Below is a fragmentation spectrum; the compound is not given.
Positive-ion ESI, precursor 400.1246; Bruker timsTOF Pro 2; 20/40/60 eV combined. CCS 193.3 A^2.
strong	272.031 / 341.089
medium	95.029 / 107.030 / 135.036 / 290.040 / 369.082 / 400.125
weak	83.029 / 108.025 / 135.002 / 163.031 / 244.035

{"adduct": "[M+H]+", "formula": "C19H18FN5O2S", "smiles": "CNC(=O)C1CCCN1C(=O)c1nc(-c2cccs2)n(-c2cccc(F)c2)n1", "name": "(2S)-1-[1-(3-fluorophenyl)-5-(thiophen-2-yl)-1H-1,2,4-triazole-3-carbonyl]-N-methylpyrrolidine-2-carboxamide"}
